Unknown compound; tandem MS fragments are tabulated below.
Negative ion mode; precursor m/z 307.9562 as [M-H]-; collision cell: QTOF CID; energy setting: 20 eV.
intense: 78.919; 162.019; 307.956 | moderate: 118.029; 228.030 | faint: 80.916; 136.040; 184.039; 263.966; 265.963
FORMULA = C12H8BrNO4
NAME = 4-(5-bromofuran-2-amido)benzoic acid
SMILES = O=C(O)c1ccc(NC(=O)c2ccc(Br)o2)cc1
